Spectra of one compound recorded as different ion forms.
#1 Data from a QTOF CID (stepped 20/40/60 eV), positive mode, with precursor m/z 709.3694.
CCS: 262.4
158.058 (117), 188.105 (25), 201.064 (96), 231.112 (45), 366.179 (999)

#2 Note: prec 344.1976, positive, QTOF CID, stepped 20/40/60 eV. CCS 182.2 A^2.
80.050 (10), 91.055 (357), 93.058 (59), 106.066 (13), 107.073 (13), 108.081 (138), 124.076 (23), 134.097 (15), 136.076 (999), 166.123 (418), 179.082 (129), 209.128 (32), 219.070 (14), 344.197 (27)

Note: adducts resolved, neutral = 343.1901 from 709.3694 as [2M+Na]+; 343.1903 from 344.1976 as [M+H]+.
Question: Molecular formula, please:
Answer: C19H25N3O3
Question: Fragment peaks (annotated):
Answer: from the [M+H]+ precursor, 179.082 C9H11N2O2+, 166.123 C10H16NO+, 136.076 C8H10NO+, 108.081 C7H10N+, 91.055 C7H7+
Question: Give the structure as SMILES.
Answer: COCCN(Cc1ccccc1)C(=O)NCc1c(C)cc(C)[nH]c1=O
